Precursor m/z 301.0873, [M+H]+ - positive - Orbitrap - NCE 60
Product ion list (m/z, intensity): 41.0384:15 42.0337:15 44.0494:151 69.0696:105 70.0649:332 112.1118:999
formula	C14H18Cl2N2O
smiles	CC1CCN(CC(=O)Nc2cc(Cl)cc(Cl)c2)CC1
